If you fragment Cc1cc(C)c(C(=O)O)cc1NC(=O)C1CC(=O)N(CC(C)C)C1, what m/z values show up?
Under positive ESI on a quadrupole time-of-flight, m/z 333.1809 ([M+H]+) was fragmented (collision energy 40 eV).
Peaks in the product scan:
Big peaks, over 30% at m/z 84.081, 86.097, 120.082, 174.092, 202.088, 230.082.
Mid-size peaks, 5 to 30% at m/z 84.045, 148.077.
